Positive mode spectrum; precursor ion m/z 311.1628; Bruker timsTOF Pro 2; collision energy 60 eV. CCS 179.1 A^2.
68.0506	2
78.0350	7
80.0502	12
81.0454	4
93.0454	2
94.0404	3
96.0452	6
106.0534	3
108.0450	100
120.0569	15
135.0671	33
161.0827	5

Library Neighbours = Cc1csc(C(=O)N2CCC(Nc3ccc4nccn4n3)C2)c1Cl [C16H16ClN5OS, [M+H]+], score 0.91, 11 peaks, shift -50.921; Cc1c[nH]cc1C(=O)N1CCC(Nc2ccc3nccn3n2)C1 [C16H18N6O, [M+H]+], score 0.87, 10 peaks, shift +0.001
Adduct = [M+H]+
Neutral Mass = 310.1542
Candidate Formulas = C16H18N6O (+4.2 ppm), C15H28ClFOS (+7.0 ppm), C21H20F2 (+7.1 ppm), C14H28FO2PS (+7.6 ppm), C15H22N2O5 (+8.5 ppm); 31 CHNOPSFCl formulas within 10 ppm
Formula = C16H18N6O
Precursor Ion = C16H19N6O+
Smiles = Cc1[nH]ccc1C(=O)N1CCC(Nc2ccc3nccn3n2)C1
